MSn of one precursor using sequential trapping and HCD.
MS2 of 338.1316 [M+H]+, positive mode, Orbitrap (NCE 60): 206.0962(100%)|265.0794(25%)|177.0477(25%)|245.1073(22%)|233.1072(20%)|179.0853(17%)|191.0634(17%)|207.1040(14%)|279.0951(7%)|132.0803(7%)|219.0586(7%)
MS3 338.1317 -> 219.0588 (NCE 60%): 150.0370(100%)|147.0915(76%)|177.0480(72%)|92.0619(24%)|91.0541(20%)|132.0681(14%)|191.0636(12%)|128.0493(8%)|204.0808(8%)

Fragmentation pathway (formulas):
C19H20N3OS+ -(C8H9N)-> C11H11N2OS+
1. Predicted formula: C19H19N3OS
2. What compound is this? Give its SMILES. CNC(=O)CSc1ncc(-c2ccccc2)n1-c1ccccc1C
